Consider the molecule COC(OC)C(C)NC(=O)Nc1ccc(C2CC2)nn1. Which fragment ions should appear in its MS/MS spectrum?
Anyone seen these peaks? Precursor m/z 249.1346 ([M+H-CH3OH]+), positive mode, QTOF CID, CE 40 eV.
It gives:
- M [5 to 30%]: 88.076 [C4H10NO+]; 92.050; 119.061 [C7H7N2+]; 134.071 [C7H8N3+]; 135.056; 136.052 [C6H6N3O+]
- S [over 30%]: 136.088 [C7H10N3+]; 162.067 [C8H8N3O+]
CCS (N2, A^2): 168.1
